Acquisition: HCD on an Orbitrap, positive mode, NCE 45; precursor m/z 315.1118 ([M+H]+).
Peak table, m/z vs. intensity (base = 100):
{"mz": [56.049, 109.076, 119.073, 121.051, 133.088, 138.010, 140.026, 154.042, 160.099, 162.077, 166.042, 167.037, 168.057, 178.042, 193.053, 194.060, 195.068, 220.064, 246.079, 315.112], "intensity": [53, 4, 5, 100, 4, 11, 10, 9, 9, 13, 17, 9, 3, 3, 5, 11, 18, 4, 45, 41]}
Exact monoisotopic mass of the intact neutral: 314.1047. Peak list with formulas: 195.068 C10H12ClN2+, 166.042 C9H9ClN+, 162.077 C7H8N5+, 121.051 C5H5N4+, 56.049 C3H6N+. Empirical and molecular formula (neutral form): C15H15ClN6. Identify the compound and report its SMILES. Clc1ccc(N2CCN(c3ccc4nncn4n3)CC2)cc1.
